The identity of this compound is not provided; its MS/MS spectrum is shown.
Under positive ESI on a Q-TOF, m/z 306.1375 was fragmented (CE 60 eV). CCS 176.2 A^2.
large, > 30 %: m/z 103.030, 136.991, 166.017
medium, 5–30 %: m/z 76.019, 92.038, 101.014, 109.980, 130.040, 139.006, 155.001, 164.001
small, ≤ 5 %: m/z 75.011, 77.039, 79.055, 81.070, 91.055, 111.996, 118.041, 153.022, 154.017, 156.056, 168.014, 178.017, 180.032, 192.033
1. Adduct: [M+H]+
2. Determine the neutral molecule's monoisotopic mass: 305.1295
3. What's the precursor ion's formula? C16H21ClN3O+
4. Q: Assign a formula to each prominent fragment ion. 166.017 C7H5ClN3+, 139.006 C6H4ClN2+, 136.991 C6H2ClN2+, 130.040 C7H4N3+, 109.980 C5HClN+, 103.030 C6H3N2+, 92.038 C5H4N2+, 76.019 C5H2N+
5. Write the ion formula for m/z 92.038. C5H4N2+
6. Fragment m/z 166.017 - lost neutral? C9H16O
7. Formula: C16H20ClN3O
8. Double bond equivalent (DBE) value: 8
9. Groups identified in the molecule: aniline nitrogen, nitrile, pyridine, piperidine, aryl chloride
10. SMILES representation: C1OCCCC1C1CCN(c2ncc(C#N)cc2Cl)CC1
